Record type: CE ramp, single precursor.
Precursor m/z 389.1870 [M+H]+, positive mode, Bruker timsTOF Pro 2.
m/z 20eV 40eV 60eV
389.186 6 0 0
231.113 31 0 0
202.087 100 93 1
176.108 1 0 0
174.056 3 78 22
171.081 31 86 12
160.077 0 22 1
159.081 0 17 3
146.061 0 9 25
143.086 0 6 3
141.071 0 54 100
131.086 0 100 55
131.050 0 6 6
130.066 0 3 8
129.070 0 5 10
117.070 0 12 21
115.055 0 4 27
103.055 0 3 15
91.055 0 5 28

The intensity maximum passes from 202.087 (C12H12NO2+) at low energy to 141.071 (C11H9+) at high energy.
For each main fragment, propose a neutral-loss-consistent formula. 231.113 C13H15N2O2+; 202.087 C12H12NO2+; 174.056 C10H8NO2+; 171.081 C12H11O+; 160.077 C10H10NO+; 159.081 C11H11O+; 146.061 C9H8NO+; 141.071 C11H9+
Molecular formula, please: C24H24N2O3
2D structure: COc1ccc2ccccc2c1CNC(=O)N1CCC2(C1)OCc1ccccc12
